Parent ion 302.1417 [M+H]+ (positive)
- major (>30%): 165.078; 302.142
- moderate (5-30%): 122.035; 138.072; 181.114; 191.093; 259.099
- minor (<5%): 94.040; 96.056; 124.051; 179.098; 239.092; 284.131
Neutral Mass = 301.1339
Candidate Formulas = C15H16FN5O (+1.8 ppm), C12H20FN5OS (-9.4 ppm), C12H26ClFNO2P (-9.8 ppm); 30 CHNOPSFCl formulas within 10 ppm
Formula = C15H16FN5O
Smiles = Nc1nccnc1C(=O)N1CCN(c2ccccc2F)CC1
Instrument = Bruker timsTOF Pro 2
Collision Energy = 20 eV
Ccs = 169.0
